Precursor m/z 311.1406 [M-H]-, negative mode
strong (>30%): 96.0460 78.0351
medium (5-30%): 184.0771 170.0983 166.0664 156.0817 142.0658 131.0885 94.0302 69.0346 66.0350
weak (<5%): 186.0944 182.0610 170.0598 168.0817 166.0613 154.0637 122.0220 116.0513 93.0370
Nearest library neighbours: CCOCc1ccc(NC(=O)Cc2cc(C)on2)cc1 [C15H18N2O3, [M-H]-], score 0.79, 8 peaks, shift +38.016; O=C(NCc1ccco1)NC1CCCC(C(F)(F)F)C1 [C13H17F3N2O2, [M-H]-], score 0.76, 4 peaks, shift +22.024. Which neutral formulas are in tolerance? C18H20N2O3 (+1.6 ppm), C8H18F2N8O3 (+2.8 ppm), C13H21ClN6O (+4.3 ppm), C11H25FN4OS2 (+8.0 ppm); 36 CHNOPSFCl formulas within 10 ppm. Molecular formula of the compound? C18H20N2O3. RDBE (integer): 10. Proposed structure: O=C(CNC(=O)c1ccc2c(c1)CCCC2)NCc1ccco1. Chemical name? N-[(furan-2-yl)methyl]-2-[(5,6,7,8-tetrahydronaphthalen-2-yl)formamido]acetamide. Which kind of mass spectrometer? Bruker timsTOF Pro 2. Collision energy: 60 eV. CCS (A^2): 183.7.
